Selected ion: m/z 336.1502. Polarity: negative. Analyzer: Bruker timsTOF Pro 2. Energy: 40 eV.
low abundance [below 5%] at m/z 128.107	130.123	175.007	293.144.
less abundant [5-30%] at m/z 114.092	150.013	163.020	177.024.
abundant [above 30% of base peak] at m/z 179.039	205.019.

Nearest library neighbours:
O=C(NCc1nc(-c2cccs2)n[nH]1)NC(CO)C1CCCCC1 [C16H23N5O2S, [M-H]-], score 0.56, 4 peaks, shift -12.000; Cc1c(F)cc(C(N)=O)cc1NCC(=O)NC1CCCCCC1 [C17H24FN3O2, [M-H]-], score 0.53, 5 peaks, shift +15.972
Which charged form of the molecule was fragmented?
[M-H]-
So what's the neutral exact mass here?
337.1572
Candidate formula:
C15H23N5O2S
Assign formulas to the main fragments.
205.019 C8H5N4OS-; 179.039 C7H7N4S-; 177.024 C7H5N4S-; 150.013 C6H4N3S-; 114.092 C6H12NO-
Loss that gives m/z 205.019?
C7H17NO
Number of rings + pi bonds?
7
Key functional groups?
alcohol, urea, thiophene
Identify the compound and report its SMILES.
CC(C)N(CC(C)(C)O)C(=O)NCc1nc(-c2cccs2)n[nH]1
Exam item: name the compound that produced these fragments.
3-(2-hydroxy-2-methylpropyl)-3-(propan-2-yl)-1-{[3-(thiophen-2-yl)-1H-1,2,4-triazol-5-yl]methyl}urea
